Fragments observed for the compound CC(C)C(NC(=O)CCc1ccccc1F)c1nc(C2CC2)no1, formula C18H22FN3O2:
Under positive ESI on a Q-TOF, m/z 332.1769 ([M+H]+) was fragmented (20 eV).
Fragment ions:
**S [>30%]** 332.178 [C18H23FN3O2+], 182.129, 123.061 [C8H8F+], 72.081 [C4H10N+]
**M [5-30%]** 222.130 [C13H17FNO+], 165.103, 151.056 [C9H8FO+]
**W [<5%]** 111.056 [C5H7N2O+], 103.055
